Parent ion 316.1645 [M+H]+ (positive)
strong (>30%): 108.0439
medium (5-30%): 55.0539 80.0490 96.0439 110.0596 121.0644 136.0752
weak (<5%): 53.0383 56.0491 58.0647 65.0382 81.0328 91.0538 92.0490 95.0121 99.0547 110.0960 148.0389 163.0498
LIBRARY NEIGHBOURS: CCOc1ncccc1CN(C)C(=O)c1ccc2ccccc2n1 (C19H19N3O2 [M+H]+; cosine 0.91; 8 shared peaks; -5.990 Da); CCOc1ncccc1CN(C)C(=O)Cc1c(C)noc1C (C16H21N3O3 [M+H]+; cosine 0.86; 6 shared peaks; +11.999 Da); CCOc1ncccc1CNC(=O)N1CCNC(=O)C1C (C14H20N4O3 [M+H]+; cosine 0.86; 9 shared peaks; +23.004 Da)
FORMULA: C17H21N3O3
SMILES: CCOc1ncccc1CNC(=O)NCc1cccc(OC)c1
NAME: 3-[(2-ETHOXYPYRIDIN-3-YL)METHYL]-1-[(3-METHOXYPHENYL)METHYL]UREA
INSTRUMENT: Orbitrap ID-X
COLLISION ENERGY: NCE 60
